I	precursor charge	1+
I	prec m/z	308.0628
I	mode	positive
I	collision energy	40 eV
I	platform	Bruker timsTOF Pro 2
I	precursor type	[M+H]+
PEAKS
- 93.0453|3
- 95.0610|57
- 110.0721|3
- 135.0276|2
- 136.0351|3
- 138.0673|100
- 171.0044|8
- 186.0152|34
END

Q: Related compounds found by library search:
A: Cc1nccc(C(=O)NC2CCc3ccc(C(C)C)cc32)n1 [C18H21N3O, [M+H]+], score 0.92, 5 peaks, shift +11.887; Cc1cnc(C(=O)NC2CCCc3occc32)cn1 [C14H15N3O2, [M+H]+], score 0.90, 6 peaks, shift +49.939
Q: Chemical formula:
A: C14H14ClN3OS
Q: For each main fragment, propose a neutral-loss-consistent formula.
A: 186.0152 C8H9ClNS+; 171.0044 C8H8ClS+; 136.0351 C8H8S+; 95.0610 C5H7N2+; 93.0453 C5H5N2+
Q: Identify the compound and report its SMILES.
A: Cc1cnc(C(=O)NC2CCCc3sc(Cl)cc32)cn1
